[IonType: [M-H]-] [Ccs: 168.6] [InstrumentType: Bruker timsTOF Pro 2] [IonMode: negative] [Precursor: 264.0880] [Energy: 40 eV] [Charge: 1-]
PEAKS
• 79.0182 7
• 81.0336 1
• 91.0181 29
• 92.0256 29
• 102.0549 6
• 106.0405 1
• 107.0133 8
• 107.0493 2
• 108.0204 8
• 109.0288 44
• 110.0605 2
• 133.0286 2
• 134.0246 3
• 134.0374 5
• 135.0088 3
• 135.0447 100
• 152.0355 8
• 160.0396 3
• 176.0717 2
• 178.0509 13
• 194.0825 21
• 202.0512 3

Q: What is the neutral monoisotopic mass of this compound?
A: 265.0950
Q: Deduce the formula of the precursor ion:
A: C13H14NO5-
Q: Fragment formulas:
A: 194.0825 C10H12NO3-, 178.0509 C9H8NO3-, 152.0355 C7H6NO3-, 135.0447 C8H7O2-, 109.0288 C6H5O2-, 108.0204 C6H4O2-, 92.0256 C6H4O-, 91.0181 C6H3O-
Q: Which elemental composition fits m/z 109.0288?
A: C6H5O2-
Q: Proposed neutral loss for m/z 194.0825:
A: C3H2O2
Q: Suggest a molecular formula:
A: C13H15NO5
Q: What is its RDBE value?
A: 7
Q: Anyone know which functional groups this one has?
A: carboxylic acid, amide, benzene ring
Q: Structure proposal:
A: O=C(O)CCCNC(=O)c1cccc2c1OCCO2
